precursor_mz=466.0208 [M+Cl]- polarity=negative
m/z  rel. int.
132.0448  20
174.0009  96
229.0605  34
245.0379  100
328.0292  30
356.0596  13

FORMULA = C20H15ClFN3O3S
PRECURSOR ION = C20H15Cl2FN3O3S-
FRAGMENTS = 132.0448 C8H6NO-
RDBE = 14
SMILES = n1(CC)c(SCC(=O)Nc2ccc(F)c(Cl)c2)nc2c(oc3ccccc32)c1=O
INSTRUMENT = Orbitrap ID-X
COLLISION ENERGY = NCE 60
